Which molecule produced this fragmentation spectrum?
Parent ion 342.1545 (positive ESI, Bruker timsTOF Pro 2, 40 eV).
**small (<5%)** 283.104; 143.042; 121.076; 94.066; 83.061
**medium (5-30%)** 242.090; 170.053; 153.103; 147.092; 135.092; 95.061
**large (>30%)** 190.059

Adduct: [M+H]+
Formula: C15H18F3N5O
Smiles: Cc1cc(C(F)(F)F)nc(N2CC(CO)C(c3cnn(C)c3)C2)n1
